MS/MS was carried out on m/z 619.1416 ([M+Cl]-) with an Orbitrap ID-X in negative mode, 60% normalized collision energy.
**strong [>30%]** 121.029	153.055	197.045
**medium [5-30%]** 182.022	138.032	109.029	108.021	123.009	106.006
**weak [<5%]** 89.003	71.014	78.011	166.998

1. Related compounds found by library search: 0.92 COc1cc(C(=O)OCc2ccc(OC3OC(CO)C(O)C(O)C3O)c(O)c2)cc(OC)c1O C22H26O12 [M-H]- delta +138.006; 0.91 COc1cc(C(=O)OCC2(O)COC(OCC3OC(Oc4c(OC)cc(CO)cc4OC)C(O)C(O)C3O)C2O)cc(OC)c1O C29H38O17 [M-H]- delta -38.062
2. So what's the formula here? C26H32O15
3. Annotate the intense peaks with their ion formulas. 197.045 C9H9O5-, 182.022 C8H6O5-, 153.055 C8H9O3-, 138.032 C7H6O3-, 123.009 C6H3O3-, 121.029 C7H5O2-, 109.029 C6H5O2-, 108.021 C6H4O2-
4. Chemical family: Tannins / Hydrolyzable tannins
5. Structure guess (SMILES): COc1cc(C(=O)OCC2(O)COC(OC3C(Oc4ccc(O)cc4)OC(CO)C(O)C3O)C2O)cc(OC)c1O
6. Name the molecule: Seguinoside F
